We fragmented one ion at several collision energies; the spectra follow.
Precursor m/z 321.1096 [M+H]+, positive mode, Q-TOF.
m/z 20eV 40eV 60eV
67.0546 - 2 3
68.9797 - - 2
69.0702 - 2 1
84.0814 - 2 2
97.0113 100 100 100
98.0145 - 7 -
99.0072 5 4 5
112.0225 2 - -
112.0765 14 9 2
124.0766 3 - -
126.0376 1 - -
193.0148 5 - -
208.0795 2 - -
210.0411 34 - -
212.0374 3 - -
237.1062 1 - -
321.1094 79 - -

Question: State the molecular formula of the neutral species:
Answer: C16H20N2OS2
Question: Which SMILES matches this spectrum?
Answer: NC1CCC(C(=O)N(Cc2cccs2)Cc2cccs2)C1
